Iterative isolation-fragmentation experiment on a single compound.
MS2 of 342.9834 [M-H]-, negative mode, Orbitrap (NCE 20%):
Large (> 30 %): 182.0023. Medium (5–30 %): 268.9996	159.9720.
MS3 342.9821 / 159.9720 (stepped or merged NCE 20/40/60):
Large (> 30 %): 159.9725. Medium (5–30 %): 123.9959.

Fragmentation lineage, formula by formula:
C12H9Cl2N4O2S-, minus C6H5N3O2S gives C6H4Cl2N-
1. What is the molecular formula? C12H10Cl2N4O2S
2. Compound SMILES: Cc1n[nH]c(SCC(=O)Nc2c(Cl)cccc2Cl)nc1=O
